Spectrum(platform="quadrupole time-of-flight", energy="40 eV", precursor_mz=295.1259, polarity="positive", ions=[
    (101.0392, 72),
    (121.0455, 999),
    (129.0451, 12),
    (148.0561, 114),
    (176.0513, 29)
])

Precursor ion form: [M+H]+. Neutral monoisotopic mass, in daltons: 294.1180. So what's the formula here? C15H16F2N2O2. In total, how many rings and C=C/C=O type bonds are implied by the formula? 8. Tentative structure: OCC1CC(F)CN1Cc1coc(-c2ccc(F)cc2)n1.
